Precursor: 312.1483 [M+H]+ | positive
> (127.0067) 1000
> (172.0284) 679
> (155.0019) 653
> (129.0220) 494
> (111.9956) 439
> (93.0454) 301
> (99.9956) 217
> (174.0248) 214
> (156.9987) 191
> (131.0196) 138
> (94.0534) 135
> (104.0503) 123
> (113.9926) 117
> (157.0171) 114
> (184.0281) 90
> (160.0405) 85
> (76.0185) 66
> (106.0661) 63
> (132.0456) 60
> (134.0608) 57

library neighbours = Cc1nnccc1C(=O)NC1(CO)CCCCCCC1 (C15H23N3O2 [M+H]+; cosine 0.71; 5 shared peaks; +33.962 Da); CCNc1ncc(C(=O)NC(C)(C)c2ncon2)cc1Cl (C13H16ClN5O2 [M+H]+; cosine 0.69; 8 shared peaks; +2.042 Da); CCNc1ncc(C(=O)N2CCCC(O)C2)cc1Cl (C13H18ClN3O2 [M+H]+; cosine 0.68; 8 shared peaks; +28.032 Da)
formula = C15H22ClN3O2
fragments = 172.0284 C6H7ClN3O+, 155.0019 C6H4ClN2O+, 127.0067 C5H4ClN2+
smiles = CCC(CO)Nc1ncc(C(=O)NC2CCCC2)cc1Cl
instrument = Bruker timsTOF Pro 2
collision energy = 60 eV
ccs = 181.8
